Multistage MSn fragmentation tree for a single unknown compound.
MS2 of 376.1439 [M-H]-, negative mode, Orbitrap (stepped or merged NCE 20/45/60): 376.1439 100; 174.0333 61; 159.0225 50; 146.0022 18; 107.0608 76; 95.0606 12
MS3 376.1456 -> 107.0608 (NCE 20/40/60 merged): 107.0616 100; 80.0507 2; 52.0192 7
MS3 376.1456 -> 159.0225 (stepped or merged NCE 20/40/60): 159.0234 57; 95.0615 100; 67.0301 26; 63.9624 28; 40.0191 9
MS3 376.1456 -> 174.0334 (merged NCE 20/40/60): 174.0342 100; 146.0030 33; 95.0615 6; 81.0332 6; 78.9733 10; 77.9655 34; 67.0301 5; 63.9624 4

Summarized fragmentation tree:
C17H22N5O3S- -(C11H15N3O3S)-> C6H7N2-
C17H22N5O3S- -(C12H15N3O)-> C5H7N2O2S-
C17H22N5O3S- -(C12H14N2O)-> C5H8N3O2S-
Question: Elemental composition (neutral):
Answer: C17H23N5O3S
Question: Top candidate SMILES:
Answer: CCn1cnc(S(=O)(=O)N2CCC(C(=O)Nc3ncccc3C)CC2)c1
